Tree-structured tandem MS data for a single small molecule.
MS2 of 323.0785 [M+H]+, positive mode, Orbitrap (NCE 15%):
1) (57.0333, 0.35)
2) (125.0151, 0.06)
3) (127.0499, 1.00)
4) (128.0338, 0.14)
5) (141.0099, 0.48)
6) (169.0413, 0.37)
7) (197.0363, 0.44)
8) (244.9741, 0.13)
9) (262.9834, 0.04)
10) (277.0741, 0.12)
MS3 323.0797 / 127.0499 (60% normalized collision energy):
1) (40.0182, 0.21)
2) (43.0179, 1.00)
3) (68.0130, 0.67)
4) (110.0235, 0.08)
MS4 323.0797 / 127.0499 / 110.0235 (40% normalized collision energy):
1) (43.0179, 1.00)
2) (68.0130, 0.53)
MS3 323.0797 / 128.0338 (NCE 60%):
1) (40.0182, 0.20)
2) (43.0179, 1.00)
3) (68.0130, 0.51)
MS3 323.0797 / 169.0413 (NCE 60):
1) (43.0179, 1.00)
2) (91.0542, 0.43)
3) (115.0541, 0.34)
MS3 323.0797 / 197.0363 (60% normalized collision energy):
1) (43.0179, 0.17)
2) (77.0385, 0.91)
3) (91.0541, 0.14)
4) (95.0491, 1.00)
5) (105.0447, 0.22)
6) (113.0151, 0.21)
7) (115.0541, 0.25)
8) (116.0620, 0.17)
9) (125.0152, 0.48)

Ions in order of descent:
C15H16ClN2O4+, minus C10H9ClO2 gives C5H7N2O2+, minus H3N gives C5H4NO2+
C15H16ClN2O4+, minus C10H10ClNO gives C5H6NO3+
C15H16ClN2O4+, minus C6H6N2O3 gives C9H10ClO+
C15H16ClN2O4+, minus C5H6N2O2 gives C10H10ClO2+
Question: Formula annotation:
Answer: C15H15ClN2O4
Question: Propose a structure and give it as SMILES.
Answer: CCC(NC(=O)c1ncoc1C)(C(=O)O)c1ccc(Cl)cc1
